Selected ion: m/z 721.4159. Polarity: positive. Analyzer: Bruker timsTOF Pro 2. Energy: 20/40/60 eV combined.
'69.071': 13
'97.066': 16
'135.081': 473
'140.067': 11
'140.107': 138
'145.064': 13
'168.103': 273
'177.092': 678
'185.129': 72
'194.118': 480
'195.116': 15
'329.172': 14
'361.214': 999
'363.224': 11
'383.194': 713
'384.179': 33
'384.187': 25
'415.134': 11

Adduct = [2M+H]+
Neutral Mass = 360.2049
Formula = C20H28N2O4
Fragments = 361.214 C20H29N2O4+; 194.118 C11H16NO2+; 177.092 C11H13O2+
Rdbe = 8
Smiles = COC(=O)CC(NC(=O)C(C)NC(=O)C1CCCC1)c1ccc(C)cc1
